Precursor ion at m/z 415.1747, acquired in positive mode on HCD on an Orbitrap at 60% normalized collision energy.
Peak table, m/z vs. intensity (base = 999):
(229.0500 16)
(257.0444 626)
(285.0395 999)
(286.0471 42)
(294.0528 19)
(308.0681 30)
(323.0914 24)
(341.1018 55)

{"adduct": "[M+H]+", "formula": "C23H26O7", "rdbe": "11", "class": "Organoheterocyclic compounds / Benzopyrans", "np_class": "Shikimates and Phenylpropanoids / Xanthones", "groups": "phenol, alcohol, benzene ring, prenyl", "smiles": "CC(C)=CCc1c(O)cc2oc3cc(O)c(O)c(CCC(C)(C)O)c3c(=O)c2c1O", "name": "Garcinone C", "main_family": "Clusiaceae"}
